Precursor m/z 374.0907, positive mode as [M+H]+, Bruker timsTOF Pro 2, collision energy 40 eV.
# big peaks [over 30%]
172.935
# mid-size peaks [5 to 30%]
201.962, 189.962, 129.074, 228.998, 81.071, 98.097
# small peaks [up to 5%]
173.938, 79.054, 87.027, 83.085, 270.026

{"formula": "C15H24BrN3OS", "smiles": "CSCC1(CCNC(=O)c2nn(C(C)(C)C)cc2Br)CC1"}
